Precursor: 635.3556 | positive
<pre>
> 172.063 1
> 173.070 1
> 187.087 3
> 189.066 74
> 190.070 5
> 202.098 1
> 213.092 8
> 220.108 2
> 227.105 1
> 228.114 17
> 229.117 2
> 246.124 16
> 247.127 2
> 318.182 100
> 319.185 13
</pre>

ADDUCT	[2M+H]+
NEUTRAL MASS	317.1739
FORMULA	C17H23N3O3
RDBE	8
SMILES	CCOC1CC(N(C)C(=O)c2ccc3c(c2)nc(CO)n3C)C1
INSTRUMENT	Bruker timsTOF Pro 2
COLLISION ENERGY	60 eV
CCS	258.9
